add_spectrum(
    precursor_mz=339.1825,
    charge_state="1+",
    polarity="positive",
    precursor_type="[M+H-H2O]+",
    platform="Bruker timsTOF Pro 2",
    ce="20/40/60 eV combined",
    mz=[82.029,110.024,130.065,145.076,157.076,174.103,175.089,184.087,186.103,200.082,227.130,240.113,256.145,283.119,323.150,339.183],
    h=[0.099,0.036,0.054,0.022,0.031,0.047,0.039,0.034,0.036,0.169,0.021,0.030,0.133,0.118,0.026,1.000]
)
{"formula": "C19H24N4O3", "smiles": "COc1ccc(-n2nc(C(=O)NCC3CCN(C(C)=O)C3)cc2C)cc1"}
